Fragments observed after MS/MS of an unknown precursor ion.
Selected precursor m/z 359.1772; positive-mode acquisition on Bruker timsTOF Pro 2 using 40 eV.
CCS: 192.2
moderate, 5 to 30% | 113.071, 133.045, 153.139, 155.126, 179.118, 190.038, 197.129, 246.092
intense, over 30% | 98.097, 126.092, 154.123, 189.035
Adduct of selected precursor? [M+H]+
Proposed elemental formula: C20H23FN2O3
Any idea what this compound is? 5-(4-fluorophenyl)-N-[3-(2-oxoazepan-1-yl)propyl]furan-2-carboxamide
Report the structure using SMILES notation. O=C(NCCCN1CCCCCC1=O)c1ccc(-c2ccc(F)cc2)o1
